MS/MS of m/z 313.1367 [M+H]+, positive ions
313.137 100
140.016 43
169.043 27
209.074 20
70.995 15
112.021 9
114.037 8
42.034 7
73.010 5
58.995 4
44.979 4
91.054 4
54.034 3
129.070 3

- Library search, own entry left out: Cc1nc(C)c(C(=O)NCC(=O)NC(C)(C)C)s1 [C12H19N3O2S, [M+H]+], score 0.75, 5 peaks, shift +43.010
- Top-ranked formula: C18H20N2OS
- Which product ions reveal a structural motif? 91.054 = benzyl/tropylium
- Output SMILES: Cc1nc(C)c(C(=O)N2CC3(CC(c4ccccc4)C3)C2)s1
- Instrument: Orbitrap ID-X, MSn scans merged into one pseudo-MS2
- Which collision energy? merged NCE 20/40/45/60
